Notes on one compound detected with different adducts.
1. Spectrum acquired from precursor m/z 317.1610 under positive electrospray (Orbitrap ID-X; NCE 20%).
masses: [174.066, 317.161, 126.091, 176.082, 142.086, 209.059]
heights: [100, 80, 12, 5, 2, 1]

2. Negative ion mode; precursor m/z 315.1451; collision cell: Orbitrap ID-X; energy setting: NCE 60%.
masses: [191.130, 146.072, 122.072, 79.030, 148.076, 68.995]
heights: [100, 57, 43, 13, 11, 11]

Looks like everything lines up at 316.1537 from 317.1610 as [M+H]+; 316.1524 from 315.1451 as [M-H]- neutral.
formula: C16H20N4O3
fragments: from the [M-H]- precursor, 191.130 C10H15N4-; 146.072 C8H8N3-
smiles: Cc1nn(C)c2ncc(C(=O)N3CCCC(CC(=O)O)C3)cc12
